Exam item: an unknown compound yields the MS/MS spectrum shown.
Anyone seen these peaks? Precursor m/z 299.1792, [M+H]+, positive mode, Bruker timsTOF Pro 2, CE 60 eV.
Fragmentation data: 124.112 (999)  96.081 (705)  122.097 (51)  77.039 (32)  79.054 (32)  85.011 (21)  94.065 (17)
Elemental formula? C15H26N2O2S. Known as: N-[4-(hydroxymethyl)thian-4-yl]-octahydroindolizine-5-carboxamide. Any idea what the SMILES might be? O=C(NC1(CO)CCSCC1)C1CCCC2CCCN21.
